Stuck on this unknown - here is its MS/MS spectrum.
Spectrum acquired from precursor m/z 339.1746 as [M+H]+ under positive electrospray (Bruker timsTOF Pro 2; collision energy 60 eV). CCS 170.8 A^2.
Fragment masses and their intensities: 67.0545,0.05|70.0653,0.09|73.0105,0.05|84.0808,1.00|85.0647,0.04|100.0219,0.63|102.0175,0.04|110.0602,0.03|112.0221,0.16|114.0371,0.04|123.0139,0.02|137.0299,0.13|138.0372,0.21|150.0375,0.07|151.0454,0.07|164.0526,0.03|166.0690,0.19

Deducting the [M+H]+ adduct from the precursor gives 339.1746 - 1.0073 = 338.1673 Da.
formula_candidates=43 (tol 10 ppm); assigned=C17H26N2O3S; error=+2.7 ppm; rdbe=6
With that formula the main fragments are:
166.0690 C9H12NS+, loss of C8H15NO3
138.0372 C7H8NS+, loss of C10H19NO3
112.0221 C5H6NS+, loss of C12H21NO3
100.0219 C4H6NS+, loss of C13H21NO3
84.0808 C5H10N+, loss of C12H17NO3S; tetrahydropyridinium (piperidine type)
Result: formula C17H26N2O3S, SMILES Cc1csc(C2CCCCN2C(=O)CCOCC2CCCO2)n1
